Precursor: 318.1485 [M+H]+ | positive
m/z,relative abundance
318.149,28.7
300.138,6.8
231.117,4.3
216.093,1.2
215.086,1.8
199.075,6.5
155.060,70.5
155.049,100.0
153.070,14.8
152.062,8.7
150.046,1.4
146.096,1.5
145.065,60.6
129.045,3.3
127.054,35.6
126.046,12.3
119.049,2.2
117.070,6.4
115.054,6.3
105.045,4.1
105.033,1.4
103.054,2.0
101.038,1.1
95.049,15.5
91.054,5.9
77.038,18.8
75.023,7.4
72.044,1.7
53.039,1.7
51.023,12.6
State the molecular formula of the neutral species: C21H19NO2. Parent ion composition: C21H20NO2+. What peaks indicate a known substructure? 91.054 = benzyl/tropylium, 77.038 = phenyl. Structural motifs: amide, benzene ring, morpholine. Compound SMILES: O=C(c1ccc2ccccc2c1)N1CCOC(c2ccccc2)C1. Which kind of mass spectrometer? Orbitrap ID-X, MSn scans merged into one pseudo-MS2. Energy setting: merged NCE 20/30/40/60.
